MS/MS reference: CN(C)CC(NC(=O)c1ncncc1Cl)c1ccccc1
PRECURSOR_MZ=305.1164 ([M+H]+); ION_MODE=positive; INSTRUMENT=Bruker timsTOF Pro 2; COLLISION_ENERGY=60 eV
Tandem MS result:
**tall (over 30%)** 85.9800, 91.0550, 103.0550, 112.9907, 118.0657, 132.0814, 133.0891
**medium (5 to 30%)** 77.0394, 79.0557, 104.0623, 105.0703, 117.0579, 130.0656, 131.0730, 140.0022, 144.0814, 146.0971, 148.1127, 179.0611
**short (up to 5%)** 78.0471
